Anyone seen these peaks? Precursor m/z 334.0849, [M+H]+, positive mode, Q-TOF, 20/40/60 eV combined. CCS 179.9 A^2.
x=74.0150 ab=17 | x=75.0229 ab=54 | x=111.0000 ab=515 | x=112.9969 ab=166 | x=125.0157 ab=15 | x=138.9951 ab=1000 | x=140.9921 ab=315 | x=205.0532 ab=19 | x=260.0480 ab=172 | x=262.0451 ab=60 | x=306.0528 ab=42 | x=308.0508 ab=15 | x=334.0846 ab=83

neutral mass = 333.0768
candidate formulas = C17H16ClNO4 (+2.5 ppm), C23H11NO2 (-4.1 ppm), C8H15ClF3N7S (+7.8 ppm); 79 CHNOPSFCl formulas within 10 ppm
formula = C17H16ClNO4
groups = ester; amide; benzene ring; aryl chloride
smiles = CCOC(=O)COc1cccc(NC(=O)c2cccc(Cl)c2)c1
name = ethyl 2-[3-(3-chlorobenzamido)phenoxy]acetate
